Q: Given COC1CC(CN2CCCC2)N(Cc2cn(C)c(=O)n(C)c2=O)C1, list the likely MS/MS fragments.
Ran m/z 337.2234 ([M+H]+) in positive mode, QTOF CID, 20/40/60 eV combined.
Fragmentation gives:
96.0447=0.57(C5H6NO+) 114.0916=0.03(C6H12NO+) 153.0664=1.00(C7H9N2O2+)
209.0924=0.04(C10H13N2O3+) 234.1238=0.03(C12H16N3O2+) 266.1506=0.50(C13H20N3O3+)
337.2242=0.78(C17H29N4O3+)
Collision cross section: 177.6
